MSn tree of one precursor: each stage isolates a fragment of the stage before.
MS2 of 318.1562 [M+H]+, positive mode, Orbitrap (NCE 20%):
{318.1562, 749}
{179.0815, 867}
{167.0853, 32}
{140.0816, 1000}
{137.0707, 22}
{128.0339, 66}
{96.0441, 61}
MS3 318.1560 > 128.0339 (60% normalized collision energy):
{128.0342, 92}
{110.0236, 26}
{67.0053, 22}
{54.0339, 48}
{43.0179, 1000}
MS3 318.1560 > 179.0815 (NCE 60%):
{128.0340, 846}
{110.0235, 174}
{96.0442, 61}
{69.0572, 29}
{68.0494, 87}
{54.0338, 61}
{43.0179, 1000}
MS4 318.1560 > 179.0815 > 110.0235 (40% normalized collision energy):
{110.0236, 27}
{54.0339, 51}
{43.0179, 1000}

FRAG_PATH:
C15H20N5O3+ -(C6H9N3O)-> C9H11N2O2+ -(C4H7N)-> C5H4NO2+
formula: C15H19N5O3
smiles: O=C(c1cc(C)on1)N1CCC(Oc2cncc(N(C)C)n2)C1
